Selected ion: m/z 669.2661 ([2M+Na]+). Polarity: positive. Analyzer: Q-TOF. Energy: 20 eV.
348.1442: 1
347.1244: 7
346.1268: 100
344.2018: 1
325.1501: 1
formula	C17H17N5O2
rdbe	12
